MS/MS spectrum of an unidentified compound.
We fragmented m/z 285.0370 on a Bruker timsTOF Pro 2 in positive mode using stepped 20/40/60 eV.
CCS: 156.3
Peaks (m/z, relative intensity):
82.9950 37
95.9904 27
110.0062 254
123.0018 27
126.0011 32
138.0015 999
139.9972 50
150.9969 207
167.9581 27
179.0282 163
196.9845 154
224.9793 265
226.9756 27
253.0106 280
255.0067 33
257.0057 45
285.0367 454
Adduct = [M+H]+
Fragments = 257.0057 C9H9N2O3S2+; 253.0106 C10H9N2O2S2+; 224.9793 C8H5N2O2S2+; 196.9845 C7H5N2OS2+; 179.0282 C8H7N2OS+; 150.9969 C6H3N2OS+
Neutral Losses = C2H4 (ethylene) to 257.0057, CH4O (methanol) to 253.0106, C4H8O2 (C4H8O2) to 196.9845
Formula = C11H12N2O3S2
Rdbe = 7
Groups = ester; methoxy; thioether; thiophene; pyrimidine
Smiles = C(Sc1nc2ccsc2c(=O)n1CC)C(=O)OC
Name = methyl 2-({3-ethyl-4-oxo-3H,4H-thieno[3,2-d]pyrimidin-2-yl}sulfanyl)acetate
